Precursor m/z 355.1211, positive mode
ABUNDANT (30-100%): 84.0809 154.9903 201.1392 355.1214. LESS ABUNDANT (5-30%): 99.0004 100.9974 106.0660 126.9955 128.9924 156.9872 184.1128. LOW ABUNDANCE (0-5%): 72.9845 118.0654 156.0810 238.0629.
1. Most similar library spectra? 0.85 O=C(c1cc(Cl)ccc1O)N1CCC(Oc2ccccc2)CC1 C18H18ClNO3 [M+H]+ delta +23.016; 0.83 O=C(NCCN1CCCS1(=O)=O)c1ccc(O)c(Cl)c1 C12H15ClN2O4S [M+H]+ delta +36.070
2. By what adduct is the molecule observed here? [M+H]+
3. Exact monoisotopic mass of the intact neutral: 354.1135
4. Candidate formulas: C12H21Cl2FN6O (+0.1 ppm), C20H19ClN2O2 (+0.9 ppm), C9H20FN8O2PS (-3.8 ppm); 94 CHNOPSFCl formulas within 10 ppm
5. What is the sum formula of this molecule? C20H19ClN2O2
6. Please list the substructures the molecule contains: amide; phenol; benzene ring; indole; piperidine; aryl chloride
7. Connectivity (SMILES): O=C(c1cc(Cl)ccc1O)N1CCC(c2c[nH]c3ccccc23)CC1
8. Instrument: Bruker timsTOF Pro 2
9. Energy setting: stepped 20/40/60 eV
10. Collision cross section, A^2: 189.0
